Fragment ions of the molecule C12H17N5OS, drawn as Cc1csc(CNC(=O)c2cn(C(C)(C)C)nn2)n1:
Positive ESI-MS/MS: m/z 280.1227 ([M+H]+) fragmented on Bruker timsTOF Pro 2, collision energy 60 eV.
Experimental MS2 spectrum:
68.0499:11 70.9955:52 72.0034:88 85.0112:22 96.0197:4 100.0218:2 112.0220:100 113.0296:43 139.0330:6
